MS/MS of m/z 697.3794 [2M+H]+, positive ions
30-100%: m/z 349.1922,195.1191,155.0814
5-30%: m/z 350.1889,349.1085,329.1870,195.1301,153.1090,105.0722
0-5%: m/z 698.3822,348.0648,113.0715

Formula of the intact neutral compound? C19H25FN2O3. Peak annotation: 349.1922 C19H26FN2O3+; 155.0814 C7H11N2O2+. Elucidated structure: O=C1CC(N(C(=O)CC23CC4CC(CC(F)(C4)C2)C3)C2CC2)C(=O)N1. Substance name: N-cyclopropyl-N-(2,5-dioxopyrrolidin-3-yl)-2-(3-fluoroadamantan-1-yl)acetamide. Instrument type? Bruker timsTOF Pro 2. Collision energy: stepped 20/40/60 eV. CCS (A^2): 245.8.
